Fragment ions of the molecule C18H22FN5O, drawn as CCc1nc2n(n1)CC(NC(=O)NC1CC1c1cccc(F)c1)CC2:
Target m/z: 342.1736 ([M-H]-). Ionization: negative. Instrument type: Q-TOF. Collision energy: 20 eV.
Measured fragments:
tall (over 30%): [150.072 [C9H9FN-] 191.094 [C9H11N4O-]]
medium (5 to 30%): [148.058 [C9H7FN-] 148.088 [C8H10N3-] 148.090 150.079 [C6H8N5-] 165.114 [C8H13N4-] 165.118 166.067 [C9H9FNO-] 315.164 [C17H20FN4O-] 342.173 [C18H21FN5O-]]
Collision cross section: 187.9
